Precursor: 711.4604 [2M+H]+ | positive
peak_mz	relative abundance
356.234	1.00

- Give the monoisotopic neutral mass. 355.2260
- Elemental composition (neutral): C21H29N3O2
- Peak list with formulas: 356.234 C21H30N3O2+
- Rings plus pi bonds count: 9
- Which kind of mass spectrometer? Bruker timsTOF Pro 2
- Which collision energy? 20 eV
- Collision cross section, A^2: 278.2
